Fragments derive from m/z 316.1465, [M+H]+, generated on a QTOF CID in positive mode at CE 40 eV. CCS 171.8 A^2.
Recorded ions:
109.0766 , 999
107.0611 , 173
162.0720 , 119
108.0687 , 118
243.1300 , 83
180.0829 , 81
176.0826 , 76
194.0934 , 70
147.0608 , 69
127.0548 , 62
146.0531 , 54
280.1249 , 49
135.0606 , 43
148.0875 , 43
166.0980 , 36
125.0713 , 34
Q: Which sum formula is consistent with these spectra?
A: C17H18FN3O2
Q: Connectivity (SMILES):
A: c1(F)ccc(C2CC(O)CN2C(=O)c2cc(C)nc(C)n2)cc1
Q: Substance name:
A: 1-(2,6-dimethylpyrimidine-4-carbonyl)-5-(4-fluorophenyl)pyrrolidin-3-ol
